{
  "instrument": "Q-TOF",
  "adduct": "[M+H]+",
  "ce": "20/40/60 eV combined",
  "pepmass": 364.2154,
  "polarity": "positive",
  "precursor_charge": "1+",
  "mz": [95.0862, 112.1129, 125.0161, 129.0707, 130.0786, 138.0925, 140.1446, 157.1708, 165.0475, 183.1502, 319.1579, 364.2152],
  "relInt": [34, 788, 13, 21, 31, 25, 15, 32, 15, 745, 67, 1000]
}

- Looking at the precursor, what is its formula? C20H31ClN3O+
- Elemental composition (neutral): C20H30ClN3O
- Predicted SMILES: CN(C)CCC1CCN(C(=O)NC2CC(c3ccccc3Cl)C2)CC1
- Identify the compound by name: 4-[2-(dimethylamino)ethyl]-N-[(1r,3r)-3-(2-chlorophenyl)cyclobutyl]piperidine-1-carboxamide
